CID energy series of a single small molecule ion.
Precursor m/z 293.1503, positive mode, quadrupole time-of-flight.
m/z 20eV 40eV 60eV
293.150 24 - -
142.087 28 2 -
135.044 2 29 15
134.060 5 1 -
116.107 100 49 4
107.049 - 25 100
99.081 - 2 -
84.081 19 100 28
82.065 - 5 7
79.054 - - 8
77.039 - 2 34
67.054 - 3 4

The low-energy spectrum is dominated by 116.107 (C6H14NO+), the high-energy spectrum by 107.049 (C7H7O+).
ADDUCT: [M+H]+
FRAGMENTS: 142.087 C7H12NO2+; 135.044 C8H7O2+; 116.107 C6H14NO+; 107.049 C7H7O+; 84.081 C5H10N+; 77.039 C6H5+
FORMULA: C15H20N2O4
SMILES: C1CC(COC)CN1C(=O)NCc1ccc(C(=O)O)cc1
NAME: 4-({[3-(methoxymethyl)pyrrolidine-1-carbonyl]amino}methyl)benzoic acid
